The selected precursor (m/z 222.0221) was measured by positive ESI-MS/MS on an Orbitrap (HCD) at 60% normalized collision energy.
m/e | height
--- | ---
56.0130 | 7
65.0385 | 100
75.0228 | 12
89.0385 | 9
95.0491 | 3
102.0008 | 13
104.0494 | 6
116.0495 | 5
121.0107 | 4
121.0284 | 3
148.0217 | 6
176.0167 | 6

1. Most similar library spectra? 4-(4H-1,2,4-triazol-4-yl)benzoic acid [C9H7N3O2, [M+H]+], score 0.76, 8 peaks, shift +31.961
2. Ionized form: [M+H]+
3. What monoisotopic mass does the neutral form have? 221.0147
4. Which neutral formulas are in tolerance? C10H7NO3S (+0.7 ppm), C5H10F3NOS2 (-3.5 ppm), C10H5ClFN3 (-3.5 ppm), C7H8FNO4S (-4.4 ppm); 7 CHNOPSFCl formulas within 5 ppm
5. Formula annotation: C10H7NO3S
6. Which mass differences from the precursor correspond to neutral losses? CH2O2 (formic acid (or H2O + CO)) to 176.0167
7. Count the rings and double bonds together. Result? 8
8. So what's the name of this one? 3-(1,3-thiazol-2-yloxy)benzoic acid
9. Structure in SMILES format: O=C(O)c1cccc(Oc2nccs2)c1
